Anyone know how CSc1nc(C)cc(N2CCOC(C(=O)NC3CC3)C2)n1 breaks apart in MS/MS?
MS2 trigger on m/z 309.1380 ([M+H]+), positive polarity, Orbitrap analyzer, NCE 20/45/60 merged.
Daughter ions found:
# over 30%
224.0854, 309.1379
# 5 to 30%
139.0325, 148.0870, 168.0592, 182.0748, 196.0540
# up to 5%
109.0395, 121.0759, 155.0634, 180.0593, 196.0904
